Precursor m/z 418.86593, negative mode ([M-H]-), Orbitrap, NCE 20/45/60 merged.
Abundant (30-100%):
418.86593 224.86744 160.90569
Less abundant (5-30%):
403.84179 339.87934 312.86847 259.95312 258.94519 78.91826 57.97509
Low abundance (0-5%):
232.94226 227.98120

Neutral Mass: 419.8730
Formula: C12H9BrN2O2S4
Fragments: 403.84179 C11H5BrN2O2S4-; 224.86744 C4H2BrO2S2-; 160.90569 C4H2BrS-
Name: Cyto6H6
Smiles: CSc1nc2ccc(NS(=O)(=O)c3ccc(Br)s3)cc2s1
